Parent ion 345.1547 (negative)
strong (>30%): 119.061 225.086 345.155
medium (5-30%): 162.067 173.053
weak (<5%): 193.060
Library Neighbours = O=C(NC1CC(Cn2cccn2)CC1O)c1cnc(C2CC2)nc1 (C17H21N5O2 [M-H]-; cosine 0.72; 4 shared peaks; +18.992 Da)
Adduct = [M-H]-
Formula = C15H21F3N4O2
Fragments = 225.086 C8H12F3N2O2-; 173.053 C7H7F2N2O-; 162.067 C8H8N3O-; 119.061 C7H7N2-
Smiles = COC1(C(F)(F)F)CCN(C(=O)NC2CCCc3cn[nH]c32)CC1
Name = 4-methoxy-N-(4,5,6,7-tetrahydro-1H-indazol-7-yl)-4-(trifluoromethyl)piperidine-1-carboxamide
Instrument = Bruker timsTOF Pro 2
Collision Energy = 20 eV
Ccs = 176.3
